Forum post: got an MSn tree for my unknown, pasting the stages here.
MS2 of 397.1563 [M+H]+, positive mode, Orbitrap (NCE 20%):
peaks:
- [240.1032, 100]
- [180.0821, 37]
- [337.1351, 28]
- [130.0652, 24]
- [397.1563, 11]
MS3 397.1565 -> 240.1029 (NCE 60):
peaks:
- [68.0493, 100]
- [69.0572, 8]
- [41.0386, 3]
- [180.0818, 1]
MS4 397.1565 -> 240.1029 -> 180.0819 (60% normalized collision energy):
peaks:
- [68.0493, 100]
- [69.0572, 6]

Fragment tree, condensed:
C22H22FN2O4+ -(C10H7NO)-> C12H15FNO3+ -(C2H4O2)-> C10H11FNO+
1. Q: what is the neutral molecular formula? C22H21FN2O4
2. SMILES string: COC(=O)C1CC(Oc2ccccc2F)CN1C(=O)Cc1c[nH]c2ccccc12
